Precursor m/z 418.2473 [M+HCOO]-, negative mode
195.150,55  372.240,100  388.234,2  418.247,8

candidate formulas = C17H32FN5O3 (+0.5 ppm), C18H36N3O3P (-0.9 ppm), C15H34F3N5S (+1.1 ppm), C20H31N5O2 (+3.5 ppm), C12H30F3N9O (-9.2 ppm); 18 CHNOPSFCl formulas within 10 ppm
formula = C20H31N5O2
fragments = 372.240 C20H30N5O2-, 195.150 C11H19N2O-
smiles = C1CCC2(CC1)CN(C(=O)NCc1cnc3n1CCCC3)CCN2C(C)=O
instrument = Bruker timsTOF Pro 2
collision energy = 20 eV
ccs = 202.6
